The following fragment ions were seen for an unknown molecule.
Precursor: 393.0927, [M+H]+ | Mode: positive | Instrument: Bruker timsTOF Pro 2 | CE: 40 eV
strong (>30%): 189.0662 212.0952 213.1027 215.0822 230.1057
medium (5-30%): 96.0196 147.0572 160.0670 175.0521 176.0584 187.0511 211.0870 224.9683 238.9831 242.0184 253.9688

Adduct [M+H]+ -> M = 393.0927 - 1.0073 = 392.0854 Da
Elemental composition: C17H21BrN4O2, +1.6 ppm, RDBE 9.
Taking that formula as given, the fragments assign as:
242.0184 C10H13BrNO+, loss of C7H9N3O
96.0196 C3H2N3O+, loss of C14H20BrNO
Fragment-to-structure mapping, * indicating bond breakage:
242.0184 *N1CC(C)(C)Oc2cc(Br)ccc21
96.0196 *C(=O)c1cn(*)nn1
Structure: CC1(C)CN(C(=O)c2cn(C(C)(C)C)nn2)c2ccc(Br)cc2O1 (C17H21BrN4O2).
